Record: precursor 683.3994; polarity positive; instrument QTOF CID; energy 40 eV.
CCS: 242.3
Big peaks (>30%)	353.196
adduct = [2M+Na]+
formula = C18H26N4O2
precursor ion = C36H52N8NaO4+
